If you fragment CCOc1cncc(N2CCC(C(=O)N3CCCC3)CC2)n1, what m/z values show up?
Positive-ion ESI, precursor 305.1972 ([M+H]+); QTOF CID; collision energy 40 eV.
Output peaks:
peak_mz | abundance
72.081 | 16
82.065 | 9
96.056 | 4
98.061 | 5
124.051 | 100
133.076 | 6
150.067 | 21
150.103 | 6
152.082 | 65
160.087 | 6
162.067 | 4
166.123 | 14
176.082 | 8
177.090 | 6
178.098 | 94
188.082 | 13
204.112 | 5
206.093 | 48
206.129 | 33
234.124 | 52
Ion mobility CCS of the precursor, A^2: 176.7
